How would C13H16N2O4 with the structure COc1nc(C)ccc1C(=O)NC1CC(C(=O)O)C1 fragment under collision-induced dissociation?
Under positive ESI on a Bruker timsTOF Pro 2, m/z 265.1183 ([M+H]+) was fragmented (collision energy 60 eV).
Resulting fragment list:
65.039 <14>
77.040 <6>
79.043 <9>
90.035 <4>
92.050 <100>
93.034 <3>
94.066 <12>
106.028 <3>
107.037 <19>
107.073 <2>
117.046 <5>
120.045 <17>
122.061 <3>
135.056 <6>
136.040 <4>
150.055 <19>
